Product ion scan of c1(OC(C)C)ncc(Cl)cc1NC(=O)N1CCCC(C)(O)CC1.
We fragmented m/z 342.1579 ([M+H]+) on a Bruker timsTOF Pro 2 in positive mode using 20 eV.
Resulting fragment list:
112.113;0.80  130.124;0.24  138.092;0.49
156.103;0.78  170.997;0.37  213.044;0.22
282.101;1.00  300.111;0.28
CCS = 182.0
